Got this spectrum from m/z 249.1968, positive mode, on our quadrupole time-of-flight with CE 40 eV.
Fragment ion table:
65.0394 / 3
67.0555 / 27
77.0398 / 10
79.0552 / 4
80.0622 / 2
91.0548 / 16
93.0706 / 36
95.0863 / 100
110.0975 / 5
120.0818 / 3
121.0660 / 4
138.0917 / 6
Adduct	[M+H]+
Formula	C15H24N2O
Smiles	NC1CC2CC(C(=O)NC3CCC=CCC3)CC12
